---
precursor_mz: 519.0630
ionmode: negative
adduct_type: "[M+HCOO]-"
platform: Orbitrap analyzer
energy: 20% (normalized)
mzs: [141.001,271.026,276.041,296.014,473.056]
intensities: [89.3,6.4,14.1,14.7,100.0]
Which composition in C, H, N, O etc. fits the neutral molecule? C22H19ClN2O6S
Candidate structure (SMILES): COc1ccc(Cl)cc1N(CC(=O)Nc1ccc2c(c1)OCO2)S(=O)(=O)c1ccccc1
